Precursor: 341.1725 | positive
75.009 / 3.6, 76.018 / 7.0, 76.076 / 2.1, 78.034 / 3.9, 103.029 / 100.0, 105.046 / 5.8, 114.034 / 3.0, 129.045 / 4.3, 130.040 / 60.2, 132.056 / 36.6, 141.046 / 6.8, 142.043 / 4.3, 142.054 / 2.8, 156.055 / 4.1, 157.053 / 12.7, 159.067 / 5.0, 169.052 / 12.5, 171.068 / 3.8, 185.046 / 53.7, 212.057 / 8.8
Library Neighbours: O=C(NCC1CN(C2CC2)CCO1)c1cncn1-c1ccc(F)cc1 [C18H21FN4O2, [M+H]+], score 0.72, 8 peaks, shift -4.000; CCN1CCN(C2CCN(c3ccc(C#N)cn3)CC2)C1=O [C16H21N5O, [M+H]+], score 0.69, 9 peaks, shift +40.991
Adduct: [M+H]+
Formula: C17H20N6O2
Smiles: N#Cc1cccnc1-n1cc(NC(=O)N(CCCO)C2CCC2)cn1
Instrument: Bruker timsTOF Pro 2
Collision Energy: 60 eV
Ccs: 185.7
